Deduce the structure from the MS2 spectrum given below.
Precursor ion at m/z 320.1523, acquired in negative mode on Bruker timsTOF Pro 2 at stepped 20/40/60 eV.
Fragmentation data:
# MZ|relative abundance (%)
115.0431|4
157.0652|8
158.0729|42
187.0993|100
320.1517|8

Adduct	[M-H]-
Neutral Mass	321.1590
Precursor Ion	C18H18N5O-
Fragments	187.0993 C10H11N4-, 158.0729 C9H8N3-, 115.0431 C8H5N-
Formula	C18H19N5O
Rdbe	12
Groups	amide; benzene ring; pyridine
Smiles	Cc1ccc(CC(=O)NCCc2nc(-c3ccccc3)n[nH]2)cn1
